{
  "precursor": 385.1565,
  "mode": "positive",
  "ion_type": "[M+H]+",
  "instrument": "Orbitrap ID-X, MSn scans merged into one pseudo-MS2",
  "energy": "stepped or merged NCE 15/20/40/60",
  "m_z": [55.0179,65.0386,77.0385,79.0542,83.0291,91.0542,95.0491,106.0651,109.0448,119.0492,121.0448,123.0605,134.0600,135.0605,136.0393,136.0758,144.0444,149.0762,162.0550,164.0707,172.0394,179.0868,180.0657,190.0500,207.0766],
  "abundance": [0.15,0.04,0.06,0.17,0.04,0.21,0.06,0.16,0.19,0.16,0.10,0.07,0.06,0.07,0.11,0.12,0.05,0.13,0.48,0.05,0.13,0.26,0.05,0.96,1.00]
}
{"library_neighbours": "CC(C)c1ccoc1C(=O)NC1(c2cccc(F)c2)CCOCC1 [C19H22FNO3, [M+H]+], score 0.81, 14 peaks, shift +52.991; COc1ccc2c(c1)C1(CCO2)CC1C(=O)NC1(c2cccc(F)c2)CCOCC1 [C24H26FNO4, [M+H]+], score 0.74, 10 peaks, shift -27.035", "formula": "C21H21FN2O4", "smiles": "CC1Oc2c(cccc2C(=O)NC2(c3ccc(F)cc3)CCOCC2)NC1=O"}
